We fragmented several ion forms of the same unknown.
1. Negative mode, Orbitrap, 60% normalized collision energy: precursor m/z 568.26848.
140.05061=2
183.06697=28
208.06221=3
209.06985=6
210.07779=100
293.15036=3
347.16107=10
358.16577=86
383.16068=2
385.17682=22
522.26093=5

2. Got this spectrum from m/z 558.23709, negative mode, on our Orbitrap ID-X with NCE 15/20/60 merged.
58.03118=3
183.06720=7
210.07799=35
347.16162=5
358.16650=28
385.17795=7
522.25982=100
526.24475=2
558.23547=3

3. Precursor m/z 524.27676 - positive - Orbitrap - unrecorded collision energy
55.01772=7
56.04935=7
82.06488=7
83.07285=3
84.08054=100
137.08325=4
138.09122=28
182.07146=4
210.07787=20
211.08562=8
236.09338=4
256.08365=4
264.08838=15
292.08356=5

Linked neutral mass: 523.2703 from 568.26848 as [M+HCOO]-; 523.2677 from 558.23709 as [M+Cl]-; 523.2695 from 524.27676 as [M+H]+
Q: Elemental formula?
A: C30H33N7O2
Q: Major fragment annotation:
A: from the [M+HCOO]- precursor, 522.26093 C30H32N7O2-; 385.17682 C22H21N6O-; 347.16107 C19H19N6O-; 183.06697 C10H7N4-
Q: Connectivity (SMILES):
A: C=CC(=O)N1CCCC(n2nc(-c3cccc(C(=O)Nc4ccc(C(C)C)c(C)c4)c3)c3c(N)ncnc32)C1
